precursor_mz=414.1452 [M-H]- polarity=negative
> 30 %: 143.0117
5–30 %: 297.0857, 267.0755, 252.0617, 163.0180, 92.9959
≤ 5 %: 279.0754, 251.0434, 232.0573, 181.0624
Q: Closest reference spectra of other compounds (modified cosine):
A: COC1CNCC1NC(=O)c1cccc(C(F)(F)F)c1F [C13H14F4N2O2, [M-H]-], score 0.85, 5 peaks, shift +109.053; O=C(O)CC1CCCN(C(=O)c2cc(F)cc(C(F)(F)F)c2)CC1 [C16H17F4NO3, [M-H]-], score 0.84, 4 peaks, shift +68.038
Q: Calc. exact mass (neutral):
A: 415.1519
Q: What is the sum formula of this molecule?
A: C19H21F4N3O3
Q: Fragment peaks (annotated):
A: 297.0857 C14H12F3N2O2-; 163.0180 C7H3F4-; 143.0117 C7H2F3-
Q: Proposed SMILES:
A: CC(C)c1noc(C(NC(=O)c2cc(C(F)(F)F)ccc2F)C2CCOCC2)n1
Q: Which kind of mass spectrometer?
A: Bruker timsTOF Pro 2
Q: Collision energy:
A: 60 eV
Q: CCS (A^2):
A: 199.1
